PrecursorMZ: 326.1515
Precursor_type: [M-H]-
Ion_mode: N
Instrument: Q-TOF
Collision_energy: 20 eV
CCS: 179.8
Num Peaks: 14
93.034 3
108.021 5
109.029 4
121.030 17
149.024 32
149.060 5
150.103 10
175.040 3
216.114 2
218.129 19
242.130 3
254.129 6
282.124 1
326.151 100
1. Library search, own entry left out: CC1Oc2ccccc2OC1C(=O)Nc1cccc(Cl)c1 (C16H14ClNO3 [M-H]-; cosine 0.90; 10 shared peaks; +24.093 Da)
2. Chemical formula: C18H21N3O3
3. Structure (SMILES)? Cc1cnn(CC2CC2)c1NC(=O)C1Oc2ccccc2OC1C
